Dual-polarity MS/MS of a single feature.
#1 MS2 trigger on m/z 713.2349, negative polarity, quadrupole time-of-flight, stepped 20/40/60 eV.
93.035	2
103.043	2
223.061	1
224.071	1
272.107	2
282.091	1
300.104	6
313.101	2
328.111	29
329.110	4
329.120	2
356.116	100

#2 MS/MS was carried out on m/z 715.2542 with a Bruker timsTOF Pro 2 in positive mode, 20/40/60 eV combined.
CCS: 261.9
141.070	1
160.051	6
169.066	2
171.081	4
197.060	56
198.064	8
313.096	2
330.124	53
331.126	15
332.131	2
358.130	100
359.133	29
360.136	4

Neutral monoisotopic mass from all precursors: 357.1211 from 713.2349 as [2M-H]-, 357.1235 from 715.2542 as [2M+H]+.
Formula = C20H15N5O2
Fragments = from the [2M-H]- precursor, 356.116 C20H14N5O2-
Smiles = O=C(Nc1cccc(-c2nnn[nH]2)c1)c1cccc(Oc2ccccc2)c1
